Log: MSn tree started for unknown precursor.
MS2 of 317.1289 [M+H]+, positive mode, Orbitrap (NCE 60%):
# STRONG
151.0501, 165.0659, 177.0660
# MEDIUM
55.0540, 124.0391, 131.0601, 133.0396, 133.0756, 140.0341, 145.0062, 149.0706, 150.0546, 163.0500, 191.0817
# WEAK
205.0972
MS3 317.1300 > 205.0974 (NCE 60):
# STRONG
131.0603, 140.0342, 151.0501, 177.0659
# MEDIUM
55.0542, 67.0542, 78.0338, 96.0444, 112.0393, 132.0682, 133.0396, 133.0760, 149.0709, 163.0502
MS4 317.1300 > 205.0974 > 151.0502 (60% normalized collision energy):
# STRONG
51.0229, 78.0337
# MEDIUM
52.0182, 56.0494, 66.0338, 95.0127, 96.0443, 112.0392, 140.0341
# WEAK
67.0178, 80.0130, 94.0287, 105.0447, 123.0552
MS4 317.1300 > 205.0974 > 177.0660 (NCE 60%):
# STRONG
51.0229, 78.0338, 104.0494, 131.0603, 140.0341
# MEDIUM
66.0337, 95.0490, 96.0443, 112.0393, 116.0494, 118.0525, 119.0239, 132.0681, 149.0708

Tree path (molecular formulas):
C17H18FN2O3+ -(C6H5FO)-> C11H13N2O2+ -(C4H6)-> C7H7N2O2+
C17H18FN2O3+ -(C6H5FO)-> C11H13N2O2+ -(C2H4)-> C9H9N2O2+
1. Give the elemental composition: C17H17FN2O3
2. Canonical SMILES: O=C(O)c1ccc(N2CCC(Oc3ccc(F)cc3)CC2)nc1
